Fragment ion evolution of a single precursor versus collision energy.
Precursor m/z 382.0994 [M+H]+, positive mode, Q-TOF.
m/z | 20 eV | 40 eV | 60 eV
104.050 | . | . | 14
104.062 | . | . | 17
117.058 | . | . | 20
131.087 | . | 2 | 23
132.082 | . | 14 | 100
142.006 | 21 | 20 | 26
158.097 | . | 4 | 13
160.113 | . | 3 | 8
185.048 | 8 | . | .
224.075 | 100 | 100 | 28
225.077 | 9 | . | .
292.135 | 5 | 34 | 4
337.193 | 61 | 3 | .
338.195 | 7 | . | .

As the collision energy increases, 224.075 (C11H14NO2S+) gives way to 132.082 (C9H10N+) as the dominant ion.
Q: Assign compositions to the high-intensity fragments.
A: 224.075 C11H14NO2S+, 158.097 C11H12N+, 142.006 C6H5ClNO+, 132.082 C9H10N+, 131.087 C10H11+, 117.058 C8H7N+, 104.062 C8H8+, 104.050 C7H6N+
Q: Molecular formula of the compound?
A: C17H20ClN3O3S
Q: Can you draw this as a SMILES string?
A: CC(NC(=O)c1cc(Cl)cn1C)c1ccc(N2CCCS2(=O)=O)cc1
